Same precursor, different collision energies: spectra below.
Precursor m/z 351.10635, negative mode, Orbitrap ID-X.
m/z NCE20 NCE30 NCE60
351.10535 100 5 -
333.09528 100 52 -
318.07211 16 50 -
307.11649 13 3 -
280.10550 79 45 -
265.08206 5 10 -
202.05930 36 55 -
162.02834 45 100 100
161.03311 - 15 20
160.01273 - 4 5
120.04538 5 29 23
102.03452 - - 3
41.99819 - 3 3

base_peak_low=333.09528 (C16H12F3N4O-); base_peak_high=162.02834 (C5H3F3N3-)
Adduct: [M-H]-
Formula: C16H15F3N4O2
Smiles: CC1(C)c2cccc(C(=O)NO)c2CN1c1cnc(C(F)(F)F)cn1
